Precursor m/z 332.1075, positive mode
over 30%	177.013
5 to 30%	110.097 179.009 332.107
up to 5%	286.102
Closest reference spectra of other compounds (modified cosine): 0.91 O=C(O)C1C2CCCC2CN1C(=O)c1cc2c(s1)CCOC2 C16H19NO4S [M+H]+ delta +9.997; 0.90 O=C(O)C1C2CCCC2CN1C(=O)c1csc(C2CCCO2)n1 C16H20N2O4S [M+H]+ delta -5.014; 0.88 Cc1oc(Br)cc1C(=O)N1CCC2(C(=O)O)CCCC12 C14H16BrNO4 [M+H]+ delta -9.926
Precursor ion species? [M+H]+
Identify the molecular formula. C16H17N3O3S
Which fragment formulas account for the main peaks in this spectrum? 286.102 C15H16N3OS+, 177.013 C8H5N2OS+, 110.097 C7H12N+
Tentative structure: N1(C(=O)c2ccc(-c3cc[nH]n3)s2)CC2CCCC2C1C(=O)O
Instrument: Bruker timsTOF Pro 2
Energy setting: 20 eV
CCS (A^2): 176.7
